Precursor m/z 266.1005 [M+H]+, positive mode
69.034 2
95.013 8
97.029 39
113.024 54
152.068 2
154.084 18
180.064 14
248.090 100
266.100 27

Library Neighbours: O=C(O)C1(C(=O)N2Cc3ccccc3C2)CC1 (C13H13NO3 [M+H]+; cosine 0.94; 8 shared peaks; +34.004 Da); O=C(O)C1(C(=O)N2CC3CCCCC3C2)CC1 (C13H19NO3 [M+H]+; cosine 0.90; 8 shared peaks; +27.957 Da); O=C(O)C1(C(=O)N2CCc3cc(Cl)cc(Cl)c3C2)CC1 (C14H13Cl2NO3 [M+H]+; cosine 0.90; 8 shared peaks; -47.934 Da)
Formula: C11H14F3NO3
Fragments: 248.090 C11H13F3NO2+, 113.024 C5H5O3+, 97.029 C5H5O2+
Smiles: O=C(O)C1(C(=O)N2CCCC(C(F)(F)F)C2)CC1
Instrument: Bruker timsTOF Pro 2
Collision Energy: 20 eV
Ccs: 149.9
